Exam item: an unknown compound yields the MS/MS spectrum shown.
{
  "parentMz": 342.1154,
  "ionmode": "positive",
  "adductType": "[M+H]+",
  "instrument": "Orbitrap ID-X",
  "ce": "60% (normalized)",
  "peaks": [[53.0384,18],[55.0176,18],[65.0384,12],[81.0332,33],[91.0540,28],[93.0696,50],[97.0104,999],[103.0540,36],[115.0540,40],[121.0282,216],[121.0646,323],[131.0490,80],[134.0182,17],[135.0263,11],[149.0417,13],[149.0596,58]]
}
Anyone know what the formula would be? C19H19NO3S. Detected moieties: amide, benzene ring, furan, thiophene. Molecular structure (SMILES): CCOc1ccccc1C(=O)N(Cc1ccoc1)Cc1cccs1.
